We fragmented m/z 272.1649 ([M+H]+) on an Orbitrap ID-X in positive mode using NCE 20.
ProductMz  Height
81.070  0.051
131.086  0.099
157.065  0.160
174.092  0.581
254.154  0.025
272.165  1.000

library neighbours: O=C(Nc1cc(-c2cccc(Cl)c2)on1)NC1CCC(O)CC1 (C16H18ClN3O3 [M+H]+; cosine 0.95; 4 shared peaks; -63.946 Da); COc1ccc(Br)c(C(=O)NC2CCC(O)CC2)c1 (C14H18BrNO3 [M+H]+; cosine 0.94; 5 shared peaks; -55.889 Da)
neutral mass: 271.1572
formula: C17H21NO2
smiles: O=C(NC1CCC(O)CC1)c1ccc2c(c1)CCC=C2
name: N-[(1r,4r)-4-hydroxycyclohexyl]-7,8-dihydronaphthalene-2-carboxamide
